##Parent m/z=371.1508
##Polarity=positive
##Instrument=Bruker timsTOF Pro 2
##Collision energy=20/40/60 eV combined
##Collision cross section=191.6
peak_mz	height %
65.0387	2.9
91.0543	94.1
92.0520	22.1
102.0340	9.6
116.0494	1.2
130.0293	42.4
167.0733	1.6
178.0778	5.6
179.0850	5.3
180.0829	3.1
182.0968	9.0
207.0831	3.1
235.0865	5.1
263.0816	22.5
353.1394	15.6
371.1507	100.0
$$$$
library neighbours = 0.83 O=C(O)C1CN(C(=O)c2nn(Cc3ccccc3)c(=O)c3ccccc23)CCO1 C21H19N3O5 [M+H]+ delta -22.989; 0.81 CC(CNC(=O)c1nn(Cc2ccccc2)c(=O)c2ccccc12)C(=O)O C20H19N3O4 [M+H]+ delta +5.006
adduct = [M+H]+
formula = C22H18N4O2
precursor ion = C22H19N4O2+
fragments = 263.0816 C16H11N2O2+, 130.0293 C8H4NO+, 91.0543 C7H7+
smiles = c1cccc(Cn2nc(C(=O)NCc3ccccn3)c3ccccc3c2=O)c1
name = 3-benzyl-4-oxo-N-[(pyridin-2-yl)methyl]-3,4-dihydrophthalazine-1-carboxamide
